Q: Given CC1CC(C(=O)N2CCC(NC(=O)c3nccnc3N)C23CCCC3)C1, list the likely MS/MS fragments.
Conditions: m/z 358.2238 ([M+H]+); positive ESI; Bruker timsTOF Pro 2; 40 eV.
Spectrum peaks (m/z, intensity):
MAJOR [over 30%]: 124.1126 [C8H14N+]; 79.0545 [C6H7+]; 107.0859 [C8H11+]
MODERATE [5 to 30%]: 114.0915 [C6H12NO+]; 97.0651 [C6H9O+]; 69.0704 [C5H9+]; 122.0351 [C5H4N3O+]; 94.0401 [C4H4N3+]; 245.1398 [C13H17N4O+]; 139.0618 [C5H7N4O+]; 91.0542 [C7H7+]; 77.0389 [C6H5+]
